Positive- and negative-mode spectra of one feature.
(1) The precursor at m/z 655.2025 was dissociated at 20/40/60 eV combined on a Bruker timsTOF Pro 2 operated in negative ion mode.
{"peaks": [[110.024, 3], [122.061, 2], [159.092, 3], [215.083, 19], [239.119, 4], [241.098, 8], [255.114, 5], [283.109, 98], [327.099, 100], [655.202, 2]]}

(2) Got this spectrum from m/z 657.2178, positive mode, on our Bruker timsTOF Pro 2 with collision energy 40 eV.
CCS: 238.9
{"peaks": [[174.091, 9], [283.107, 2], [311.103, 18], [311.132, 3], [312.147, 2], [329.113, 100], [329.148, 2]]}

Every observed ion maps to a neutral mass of 328.1049 from 655.2025 as [2M-H]-; 328.1053 from 657.2178 as [2M+H]+.
formula	C17H16N2O5
fragments	from the [2M-H]- precursor, 327.099 C17H15N2O5-; 283.109 C16H15N2O3-; 255.114 C15H15N2O2-; 241.098 C14H13N2O2-; 215.083 C12H11N2O2-
smiles	c1(C(=O)NC2CC(C)N(c3ccccc3)C2=O)ccc(C(=O)O)o1
name	5-[(5-methyl-2-oxo-1-phenylpyrrolidin-3-yl)carbamoyl]furan-2-carboxylic acid
